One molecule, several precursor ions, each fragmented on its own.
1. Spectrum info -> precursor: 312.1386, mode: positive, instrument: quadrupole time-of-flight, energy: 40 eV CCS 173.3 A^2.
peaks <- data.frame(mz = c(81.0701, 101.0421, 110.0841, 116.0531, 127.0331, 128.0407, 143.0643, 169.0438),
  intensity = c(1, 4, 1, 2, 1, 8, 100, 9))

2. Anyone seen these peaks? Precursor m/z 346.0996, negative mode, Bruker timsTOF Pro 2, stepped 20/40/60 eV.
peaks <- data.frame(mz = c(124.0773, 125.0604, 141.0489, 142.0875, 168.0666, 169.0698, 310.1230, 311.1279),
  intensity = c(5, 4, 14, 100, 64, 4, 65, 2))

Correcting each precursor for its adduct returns 311.1313 from 312.1386 as [M+H]+; 311.1302 from 346.0996 as [M+Cl]-.
Based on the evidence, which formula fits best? C14H21N3O3S. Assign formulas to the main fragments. from the [M+Cl]- precursor, 310.1230 C14H20N3O3S-; 168.0666 C8H10NO3-; 142.0875 C7H12NO2-; 141.0489 C6H9N2S-; 124.0773 C7H10NO-. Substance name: 4-{[(4-ethyl-5-methyl-1,3-thiazol-2-yl)carbamoyl]amino}cyclohexane-1-carboxylic acid. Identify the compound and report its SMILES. N(C(=O)NC1CCC(C(=O)O)CC1)c1nc(CC)c(C)s1.
